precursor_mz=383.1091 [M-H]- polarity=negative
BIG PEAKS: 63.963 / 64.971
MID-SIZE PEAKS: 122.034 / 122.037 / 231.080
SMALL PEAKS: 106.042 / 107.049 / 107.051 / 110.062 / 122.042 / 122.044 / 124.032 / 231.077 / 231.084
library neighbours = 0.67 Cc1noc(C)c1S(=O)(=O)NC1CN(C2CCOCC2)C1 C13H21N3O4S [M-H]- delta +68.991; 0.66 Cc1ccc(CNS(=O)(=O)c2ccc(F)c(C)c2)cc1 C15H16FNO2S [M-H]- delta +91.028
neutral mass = 384.1155
candidate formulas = C18H17FN6OS (-1.3 ppm), C16H20N2O9 (-1.3 ppm), C19H23Cl2FN2O (-2.0 ppm), C17H21FN2O5S (+2.2 ppm), C20H26ClFS2 (+4.0 ppm); 151 CHNOPSFCl formulas within 10 ppm
formula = C17H21FN2O5S
fragments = 231.080 C9H15N2O3S-; 106.042 C7H6O-; 64.971 HO2S-; 63.963 O2S-
smiles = Cc1cc(C(=O)O)c(F)c(S(=O)(=O)N2CCC3(CCN(C)C3=O)CC2)c1
instrument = Bruker timsTOF Pro 2
collision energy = 60 eV
ccs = 185.9
